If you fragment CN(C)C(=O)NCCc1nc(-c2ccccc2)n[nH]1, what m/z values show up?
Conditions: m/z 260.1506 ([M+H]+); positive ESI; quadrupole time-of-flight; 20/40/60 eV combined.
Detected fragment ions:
**high (> 30 %)** 215.0937 [C11H11N4O+] 172.0877 [C10H10N3+]
**mid (5–30 %)** 104.0499 77.0391 [C6H5+] 72.0450 [C3H6NO+] 119.0609
**low (≤ 5 %)** 159.0796 92.0499
CCS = 159.0
